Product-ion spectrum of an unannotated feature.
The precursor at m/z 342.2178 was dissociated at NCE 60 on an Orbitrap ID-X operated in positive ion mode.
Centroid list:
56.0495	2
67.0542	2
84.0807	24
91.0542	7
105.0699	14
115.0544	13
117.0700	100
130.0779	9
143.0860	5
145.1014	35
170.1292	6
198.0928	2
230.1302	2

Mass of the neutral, [M+H]+ basis: 342.2178 - 1.0073 = 341.2105 Da
15 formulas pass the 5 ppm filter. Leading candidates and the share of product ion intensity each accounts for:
C20H27N3O2 +0.6 ppm, 99%
C13H27N9S -1.4 ppm, 96%
C17H28FN3O3 -2.8 ppm, 92%
C18H32NO3P -4.3 ppm, 91%
m/z 170.1292 fits C20H27N3O2 (as C8H16N3O+) and rules out C13H27N9S.
Final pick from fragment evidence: C20H27N3O2, at +0.6 ppm, RDBE 9.
Fragment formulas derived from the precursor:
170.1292 C8H16N3O+, loss of C12H12O
145.1014 C11H13+, loss of C9H15N3O2
143.0860 C11H11+, loss of C9H17N3O2
130.0779 C10H10+, loss of C10H18N3O2
117.0700 C9H9+, loss of C11H19N3O2
115.0544 C9H7+, loss of C11H21N3O2
105.0699 C8H9+, loss of C12H19N3O2
91.0542 C7H7+, loss of C13H21N3O2
84.0807 C5H10N+, loss of C15H18N2O2; tetrahydropyridinium (piperidine type)
Bond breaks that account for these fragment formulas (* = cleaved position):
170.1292 *N1CCCC(N2CCNC2=O)C1
145.1014 *C1(c2ccccc2C)CCC1
143.0860 *C1(c2ccccc2C)CCC1
130.0779 *c1ccccc1C1(*)CCC1
Record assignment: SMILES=Cc1ccccc1C1(C(=O)N2CCCC(N3CCNC3=O)C2)CCC1; formula=C20H27N3O2
